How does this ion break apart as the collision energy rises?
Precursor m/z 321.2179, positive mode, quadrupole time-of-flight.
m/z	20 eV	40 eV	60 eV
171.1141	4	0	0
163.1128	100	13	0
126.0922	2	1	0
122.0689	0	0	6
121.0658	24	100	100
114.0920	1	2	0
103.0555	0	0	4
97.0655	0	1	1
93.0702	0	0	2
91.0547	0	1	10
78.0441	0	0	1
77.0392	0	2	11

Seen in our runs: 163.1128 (C11H15O+) tops the low-energy scan, 121.0658 (C8H9O+) tops the high-energy scan.
adduct: [M+H]+
formula: C18H28N2O3
smiles: O(CCC)c1ccc(CNC(=O)C(N)C2CCOCC2)c(C)c1
